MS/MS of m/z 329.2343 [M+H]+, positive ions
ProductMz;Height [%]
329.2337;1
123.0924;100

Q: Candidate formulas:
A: C19H28N4O (+2.2 ppm), C9H26F2N10O (+3.4 ppm), C9H29FN10S (-3.4 ppm); 13 CHNOPSFCl formulas within 10 ppm
Q: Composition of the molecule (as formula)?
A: C19H28N4O
Q: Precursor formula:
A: C19H29N4O+
Q: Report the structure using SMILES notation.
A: CCc1nn(C)cc1CNCC1OCCN(C)C1c1ccccc1
Q: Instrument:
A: Bruker timsTOF Pro 2
Q: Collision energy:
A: 20 eV
Q: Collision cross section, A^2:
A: 270.6
